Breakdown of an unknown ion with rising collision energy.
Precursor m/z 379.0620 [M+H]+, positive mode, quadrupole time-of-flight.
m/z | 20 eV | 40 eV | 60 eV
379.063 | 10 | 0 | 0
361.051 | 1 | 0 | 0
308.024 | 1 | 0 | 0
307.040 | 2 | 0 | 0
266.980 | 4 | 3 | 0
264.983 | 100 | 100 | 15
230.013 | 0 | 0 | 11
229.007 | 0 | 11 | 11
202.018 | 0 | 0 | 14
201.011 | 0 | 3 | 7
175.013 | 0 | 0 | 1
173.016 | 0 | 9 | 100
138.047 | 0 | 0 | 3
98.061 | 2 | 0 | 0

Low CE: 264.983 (C13H7Cl2O2+) most intense. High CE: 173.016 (C11H6Cl+) most intense.
{"formula": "C18H16Cl2N2O3", "smiles": "C1CC(=O)NCCN1C(=O)c1c(Cl)cccc1Oc1ccccc1Cl"}
